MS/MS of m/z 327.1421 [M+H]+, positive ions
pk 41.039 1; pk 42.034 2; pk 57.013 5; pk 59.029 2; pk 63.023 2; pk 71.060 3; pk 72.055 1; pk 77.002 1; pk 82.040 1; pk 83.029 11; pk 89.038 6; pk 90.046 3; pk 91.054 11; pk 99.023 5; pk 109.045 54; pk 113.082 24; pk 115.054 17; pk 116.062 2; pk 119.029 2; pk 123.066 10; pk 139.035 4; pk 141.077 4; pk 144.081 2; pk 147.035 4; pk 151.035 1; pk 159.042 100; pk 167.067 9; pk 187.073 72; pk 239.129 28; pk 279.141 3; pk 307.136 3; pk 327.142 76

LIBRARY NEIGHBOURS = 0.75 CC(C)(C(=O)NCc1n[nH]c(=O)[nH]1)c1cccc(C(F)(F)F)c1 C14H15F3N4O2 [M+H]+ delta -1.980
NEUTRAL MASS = 326.1354
FORMULA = C15H17F3N4O
GROUPS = amide; benzene ring; trifluoromethyl
SMILES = Cc1nc(NC(=O)C(C)(C)c2cccc(C(F)(F)F)c2)nn1C
NAME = N-(1,5-dimethyl-1H-1,2,4-triazol-3-yl)-2-methyl-2-[3-(trifluoromethyl)phenyl]propanamide
INSTRUMENT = Orbitrap ID-X, MSn scans merged into one pseudo-MS2
COLLISION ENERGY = merged NCE 20/40/45/60
